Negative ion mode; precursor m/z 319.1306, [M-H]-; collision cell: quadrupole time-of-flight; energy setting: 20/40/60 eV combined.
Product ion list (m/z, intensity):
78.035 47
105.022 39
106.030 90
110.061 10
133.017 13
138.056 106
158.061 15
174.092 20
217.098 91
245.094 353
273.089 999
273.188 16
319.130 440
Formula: C16H20N2O5
Smiles: CCOC(=O)c1cc(NC(=O)C2CCCCC(=O)N2)ccc1O
